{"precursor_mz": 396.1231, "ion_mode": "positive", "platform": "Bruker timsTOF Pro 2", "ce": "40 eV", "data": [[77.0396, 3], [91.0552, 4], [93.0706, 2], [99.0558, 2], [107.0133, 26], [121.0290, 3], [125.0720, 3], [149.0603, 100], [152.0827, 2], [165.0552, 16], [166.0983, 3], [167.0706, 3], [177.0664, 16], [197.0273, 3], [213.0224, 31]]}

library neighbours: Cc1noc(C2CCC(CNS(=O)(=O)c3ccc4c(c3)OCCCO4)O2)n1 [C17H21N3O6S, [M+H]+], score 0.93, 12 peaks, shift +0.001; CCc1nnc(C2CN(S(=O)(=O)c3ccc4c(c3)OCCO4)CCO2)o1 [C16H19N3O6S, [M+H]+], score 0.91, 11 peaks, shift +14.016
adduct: [M+H]+
candidate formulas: C17H21N3O6S (+1.8 ppm), C14H25ClF3NO4S (+3.4 ppm), C14H19F2N3O8 (+4.6 ppm), C16H20F3NO7 (-8.5 ppm), C12H25ClF3N5S2 (-8.5 ppm); 148 CHNOPSFCl formulas within 10 ppm
formula: C17H21N3O6S
groups: sulfonamide, benzene ring, morpholine
smiles: O=S(=O)(c1ccc2c(c1)OCCCO2)N1CCOC(c2nnc(CC)o2)C1
